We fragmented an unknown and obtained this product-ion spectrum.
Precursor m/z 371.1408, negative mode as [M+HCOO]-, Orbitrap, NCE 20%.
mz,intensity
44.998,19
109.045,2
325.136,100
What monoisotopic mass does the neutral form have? 326.1431
Precursor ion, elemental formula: C20H20FN2O4-
Determine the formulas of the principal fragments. 325.136 C19H18FN2O2-
m/z 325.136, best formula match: C19H18FN2O2-
Can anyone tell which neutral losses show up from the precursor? CH2O2 (formic acid from the adduct) to 325.136
Which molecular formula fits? C19H19FN2O2
Index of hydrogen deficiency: 11
Substructure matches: amide; lactam; benzene ring; aryl fluoride
Structure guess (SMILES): O=C(Cc1ccc(F)cc1)Nc1ccc(N2CCCCC2=O)cc1
